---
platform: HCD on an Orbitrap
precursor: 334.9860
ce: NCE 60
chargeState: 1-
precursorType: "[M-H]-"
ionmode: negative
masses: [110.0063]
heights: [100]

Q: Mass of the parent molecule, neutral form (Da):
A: 335.9932
Q: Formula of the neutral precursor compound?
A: C14H13BrN2OS
Q: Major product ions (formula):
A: 110.0063 C5H4NS-
Q: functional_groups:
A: amide; thioether; benzene ring; pyridine; aryl bromide
Q: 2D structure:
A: O=C(CCSc1ccccn1)Nc1ccc(Br)cc1
